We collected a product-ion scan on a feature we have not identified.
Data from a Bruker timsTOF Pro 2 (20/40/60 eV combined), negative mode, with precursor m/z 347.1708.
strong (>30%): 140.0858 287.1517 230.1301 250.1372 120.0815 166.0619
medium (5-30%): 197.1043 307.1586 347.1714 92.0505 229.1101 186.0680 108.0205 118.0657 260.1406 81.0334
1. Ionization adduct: [M-H]-
2. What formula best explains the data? C15H23F3N4O2
3. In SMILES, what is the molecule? COCCn1cc(NC(=O)N(C)C2CCCCC2C(F)(F)F)cn1
